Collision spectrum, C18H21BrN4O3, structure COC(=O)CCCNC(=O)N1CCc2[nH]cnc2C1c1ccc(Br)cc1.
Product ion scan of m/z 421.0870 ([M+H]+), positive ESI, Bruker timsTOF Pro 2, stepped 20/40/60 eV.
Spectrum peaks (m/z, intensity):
# peak_mz,Rel. Int.,assignment
118.087,0.16,C5H12NO2+
143.073,0.17,
148.051,0.12,C7H6N3O+
169.077,0.55,C11H9N2+
181.077,0.48,C12H9N2+
182.084,0.64,C12H10N2+
182.944,0.13,
248.999,0.24,
261.003,0.39,C12H10BrN2+
278.029,0.20,C12H13BrN3+
304.008,1.00,C13H11BrN3O+
421.087,0.26,C18H22BrN4O3+
